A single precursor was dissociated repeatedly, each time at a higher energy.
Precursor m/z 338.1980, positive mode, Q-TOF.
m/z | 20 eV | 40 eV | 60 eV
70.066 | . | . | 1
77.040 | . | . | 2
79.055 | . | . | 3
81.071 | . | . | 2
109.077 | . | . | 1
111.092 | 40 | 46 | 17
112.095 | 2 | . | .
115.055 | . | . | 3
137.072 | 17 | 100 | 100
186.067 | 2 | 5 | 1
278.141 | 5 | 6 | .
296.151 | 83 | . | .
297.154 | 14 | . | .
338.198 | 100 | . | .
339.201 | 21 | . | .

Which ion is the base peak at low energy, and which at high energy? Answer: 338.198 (C19H24N5O+) and 137.072 (C7H9N2O+), respectively.
Give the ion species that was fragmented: [M+H]+. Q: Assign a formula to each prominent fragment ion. 296.151 C16H18N5O+; 137.072 C7H9N2O+; 111.092 C6H11N2+. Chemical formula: C19H23N5O. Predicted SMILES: Cc1nn(C)c(C)c1C(=O)Nc1cc(-c2ccccc2)nn1C(C)C. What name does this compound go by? 1,3,5-trimethyl-N-[3-phenyl-1-(propan-2-yl)-1H-pyrazol-5-yl]-1H-pyrazole-4-carboxamide.
